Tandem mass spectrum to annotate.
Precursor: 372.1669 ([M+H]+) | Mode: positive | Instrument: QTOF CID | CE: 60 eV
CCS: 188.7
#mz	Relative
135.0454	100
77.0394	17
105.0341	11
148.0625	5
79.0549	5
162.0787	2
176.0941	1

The [M+H]+ assignment implies a neutral mass of 372.1669 - 1.0073 = 371.1596 Da.
My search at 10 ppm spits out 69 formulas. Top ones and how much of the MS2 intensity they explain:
C18H21N5O4 +0.7 ppm, 100%
C15H22FN5O5 -2.4 ppm, 100%
C13H22ClN9O2 +3.0 ppm, 100%
C12H22N9O3P +3.5 ppm, 100%
Equal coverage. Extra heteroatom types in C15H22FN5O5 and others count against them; C18H21N5O4 stands (+0.7 ppm, RDBE 11).
Breaking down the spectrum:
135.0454 C8H7O2+, loss of C10H15N5O2; methylenedioxybenzyl or methoxybenzoyl
105.0341 C7H5O+, loss of C11H17N5O3
79.0549 C6H7+, loss of C12H15N5O4
77.0394 C6H5+, loss of C12H17N5O4; phenyl
Substructures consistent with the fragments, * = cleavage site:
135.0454 *Cc1ccc2c(c1)OCO2
ID: CCN(Cc1ccc2c(c1)OCO2)c1ncnc2c1ncn2C(CO)CO  FORMULA: C18H21N5O4
